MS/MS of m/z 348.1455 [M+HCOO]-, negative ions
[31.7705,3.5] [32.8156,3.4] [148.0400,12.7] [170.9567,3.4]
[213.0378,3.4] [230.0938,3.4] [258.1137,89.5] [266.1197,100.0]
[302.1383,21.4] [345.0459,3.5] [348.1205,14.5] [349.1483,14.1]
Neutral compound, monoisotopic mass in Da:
303.1471
Formula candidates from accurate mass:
C17H21NO4 (+0.8 ppm), C12H22ClN5O2 (+3.6 ppm), C7H23Cl2N9 (+6.4 ppm); 23 CHNOPSFCl formulas within 10 ppm
Formula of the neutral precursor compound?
C17H21NO4
Which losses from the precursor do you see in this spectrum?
CH2O2 (formic acid from the adduct) to 302.1383
Title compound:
(1R,2S,3R)-5-(3-methyl-2-phenylazetidine-1-carbonyl)cyclohex-4-ene-1,2,3-triol
Tentative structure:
CC1CN(C(=O)C2=CC(O)C(O)C(O)C2)C1c1ccccc1
Which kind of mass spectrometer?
Bruker timsTOF Pro 2
Energy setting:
20/40/60 eV combined
Collision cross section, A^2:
179.5
